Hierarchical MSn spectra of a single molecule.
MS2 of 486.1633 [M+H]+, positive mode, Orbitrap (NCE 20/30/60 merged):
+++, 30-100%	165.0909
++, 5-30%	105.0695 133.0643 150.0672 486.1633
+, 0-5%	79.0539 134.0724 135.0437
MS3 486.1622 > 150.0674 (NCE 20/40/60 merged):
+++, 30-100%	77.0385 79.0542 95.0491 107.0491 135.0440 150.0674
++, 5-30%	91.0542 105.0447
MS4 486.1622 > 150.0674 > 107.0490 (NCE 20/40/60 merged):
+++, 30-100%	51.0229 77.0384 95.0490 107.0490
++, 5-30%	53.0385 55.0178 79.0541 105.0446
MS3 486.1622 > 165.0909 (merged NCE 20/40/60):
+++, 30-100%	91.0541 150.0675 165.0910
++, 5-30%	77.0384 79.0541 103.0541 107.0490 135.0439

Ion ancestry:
C25H23F3N3O4+ -(C15H10F3N3O2)-> C10H13O2+
1. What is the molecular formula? C25H22F3N3O4
2. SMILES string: COc1ccc(CCn2c(=O)c3ncccc3n(Cc3cccc(C(F)(F)F)c3)c2=O)cc1OC
